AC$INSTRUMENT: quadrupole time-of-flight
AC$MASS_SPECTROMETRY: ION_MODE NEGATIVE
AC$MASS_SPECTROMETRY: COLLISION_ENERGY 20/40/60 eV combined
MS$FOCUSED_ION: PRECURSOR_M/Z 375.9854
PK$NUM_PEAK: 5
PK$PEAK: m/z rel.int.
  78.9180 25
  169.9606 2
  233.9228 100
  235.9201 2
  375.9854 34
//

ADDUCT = [M-H]-
NEUTRAL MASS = 376.9933
PRECURSOR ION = C13H15BrNO5S-
FRAGMENTS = 233.9228 C6H5BrNO2S-; 78.9180 Br-
DIAGNOSTIC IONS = 78.9180 = bromide
FORMULA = C13H16BrNO5S
RDBE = 6
GROUPS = carboxylic acid; sulfonamide; benzene ring; aryl bromide
NAME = 4-[(3-bromobenzenesulfonamido)methyl]oxane-4-carboxylic acid
SMILES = O=C(O)C1(CNS(=O)(=O)c2cccc(Br)c2)CCOCC1
